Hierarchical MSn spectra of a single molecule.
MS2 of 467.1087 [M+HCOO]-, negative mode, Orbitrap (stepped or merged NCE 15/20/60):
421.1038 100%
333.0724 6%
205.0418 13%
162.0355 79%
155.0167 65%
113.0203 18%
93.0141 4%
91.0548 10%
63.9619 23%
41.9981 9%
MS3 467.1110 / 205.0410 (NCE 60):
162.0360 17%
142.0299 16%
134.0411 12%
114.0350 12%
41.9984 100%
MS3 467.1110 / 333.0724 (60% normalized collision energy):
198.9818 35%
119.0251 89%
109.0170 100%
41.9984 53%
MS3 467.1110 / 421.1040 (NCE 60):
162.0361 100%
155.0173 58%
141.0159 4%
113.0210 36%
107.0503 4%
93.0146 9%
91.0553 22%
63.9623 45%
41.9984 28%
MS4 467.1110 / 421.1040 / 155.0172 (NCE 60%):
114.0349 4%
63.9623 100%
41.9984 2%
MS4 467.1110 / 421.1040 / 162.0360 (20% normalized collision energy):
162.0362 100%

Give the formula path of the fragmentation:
C21H21F2N2O6S-, minus C8H6O2 gives C13H15F2N2O4S-
C21H21F2N2O6S-, minus CH2O2 gives C20H19F2N2O4S-, minus C13H12F2N2O2 gives C7H7O2S-
C21H21F2N2O6S-, minus CH2O2 gives C20H19F2N2O4S-, minus C11H14FNO3S gives C9H5FNO-
FORMULA	C20H20F2N2O4S
SMILES	Cc1ccc(S(=O)(=O)CCCN2C(=O)NC(C)(c3ccc(F)cc3F)C2=O)cc1
